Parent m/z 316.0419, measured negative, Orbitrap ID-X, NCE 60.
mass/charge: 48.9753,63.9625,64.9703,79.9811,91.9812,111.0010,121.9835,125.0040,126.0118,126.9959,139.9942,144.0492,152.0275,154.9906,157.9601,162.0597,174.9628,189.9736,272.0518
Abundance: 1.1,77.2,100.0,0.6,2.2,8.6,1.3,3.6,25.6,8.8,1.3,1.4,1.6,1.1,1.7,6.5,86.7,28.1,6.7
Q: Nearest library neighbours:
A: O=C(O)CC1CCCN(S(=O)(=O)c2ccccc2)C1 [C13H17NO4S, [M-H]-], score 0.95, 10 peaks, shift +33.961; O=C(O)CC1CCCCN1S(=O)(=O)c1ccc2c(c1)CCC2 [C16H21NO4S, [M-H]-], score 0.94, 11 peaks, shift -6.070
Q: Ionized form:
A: [M-H]-
Q: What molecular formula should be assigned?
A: C13H16ClNO4S
Q: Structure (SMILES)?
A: O=C(O)CC1CCCCN1S(=O)(=O)c1ccc(Cl)cc1
